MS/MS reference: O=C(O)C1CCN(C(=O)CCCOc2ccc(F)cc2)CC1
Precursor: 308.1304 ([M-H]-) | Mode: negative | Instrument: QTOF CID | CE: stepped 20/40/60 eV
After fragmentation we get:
308.1305 (100), 111.0244 (84), 128.0713 (72), 196.0979 (27), 91.0180 (6)
